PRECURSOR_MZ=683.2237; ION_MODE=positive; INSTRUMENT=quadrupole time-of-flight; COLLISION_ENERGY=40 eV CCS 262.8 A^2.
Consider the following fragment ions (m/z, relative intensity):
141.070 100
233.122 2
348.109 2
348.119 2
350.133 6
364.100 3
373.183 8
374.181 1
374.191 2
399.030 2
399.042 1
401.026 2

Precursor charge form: [2M+H]+. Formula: C19H19NO3S. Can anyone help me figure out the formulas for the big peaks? 141.070 C11H9+. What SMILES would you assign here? O=S(=O)(CCO)c1ccc(NCc2cccc3ccccc23)cc1.
